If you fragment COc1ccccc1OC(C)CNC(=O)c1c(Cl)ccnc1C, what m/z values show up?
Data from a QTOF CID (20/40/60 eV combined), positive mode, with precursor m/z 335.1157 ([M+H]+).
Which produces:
strong (>30%): 126.0110 [C6H5ClN+] 154.0058 [C7H5ClNO+] 177.1027 [C10H13N2O+] 197.0481 [C9H10ClN2O+] 211.0636 [C10H12ClN2O+] 335.1163 [C17H20ClN2O3+]
medium (5-30%): 127.0185 161.0714 [C9H9N2O+]
